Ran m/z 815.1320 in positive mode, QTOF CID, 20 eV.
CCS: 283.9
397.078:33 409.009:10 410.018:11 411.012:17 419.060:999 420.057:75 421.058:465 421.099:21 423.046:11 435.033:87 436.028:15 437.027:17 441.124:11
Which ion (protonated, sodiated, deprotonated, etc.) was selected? [2M+Na]+. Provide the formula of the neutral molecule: C18H18ClFN2O3S.
